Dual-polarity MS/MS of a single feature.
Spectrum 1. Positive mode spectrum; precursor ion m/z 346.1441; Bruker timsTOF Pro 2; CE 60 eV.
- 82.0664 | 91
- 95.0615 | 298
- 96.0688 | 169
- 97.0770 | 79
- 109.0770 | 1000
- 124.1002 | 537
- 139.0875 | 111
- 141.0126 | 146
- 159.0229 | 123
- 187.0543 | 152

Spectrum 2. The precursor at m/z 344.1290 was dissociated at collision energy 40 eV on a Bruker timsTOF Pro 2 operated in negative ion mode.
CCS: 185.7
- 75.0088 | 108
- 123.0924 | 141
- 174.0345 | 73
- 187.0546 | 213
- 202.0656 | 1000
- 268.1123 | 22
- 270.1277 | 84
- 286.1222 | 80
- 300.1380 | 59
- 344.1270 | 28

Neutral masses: 345.1368 from 346.1441 as [M+H]+; 345.1363 from 344.1290 as [M-H]-.
{"formula": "C14H23N3O5S", "fragments": "from the [M-H]- precursor, 270.1277 C12H20N3O2S-; 202.0656 C7H12N3O2S-; 187.0546 C7H11N2O2S-; 123.0924 C7H11N2-; 75.0088 C2H3O3-", "smiles": "CCn1nc(C)c(S(=O)(=O)N2CCC(OCC(=O)O)CC2)c1C"}
